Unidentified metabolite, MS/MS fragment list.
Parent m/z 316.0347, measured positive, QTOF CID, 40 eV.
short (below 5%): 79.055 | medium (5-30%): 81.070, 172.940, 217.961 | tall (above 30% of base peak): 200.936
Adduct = [M+H]+
Fragments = 217.961 C7H6BrFNO+, 200.936 C7H3BrFO+, 172.940 C6H3BrF+
Formula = C13H15BrFNO2
Rdbe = 6
Groups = amide; alcohol; benzene ring; aryl fluoride; aryl bromide
Smiles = CC1(C)C(O)CC1NC(=O)c1cc(F)ccc1Br
Name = 2-bromo-5-fluoro-N-(3-hydroxy-2,2-dimethylcyclobutyl)benzamide
